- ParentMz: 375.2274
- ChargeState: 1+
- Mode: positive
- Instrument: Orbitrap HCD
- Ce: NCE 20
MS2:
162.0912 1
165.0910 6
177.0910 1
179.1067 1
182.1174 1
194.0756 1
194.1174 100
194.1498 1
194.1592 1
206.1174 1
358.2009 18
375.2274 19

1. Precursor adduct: [M+H]+
2. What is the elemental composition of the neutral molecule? C21H30N2O4
3. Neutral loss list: H3N (ammonia) to 358.2009
4. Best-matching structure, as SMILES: COc1cc(CCN)c(Cc2cc(OC)c(OC)cc2CCN)cc1OC
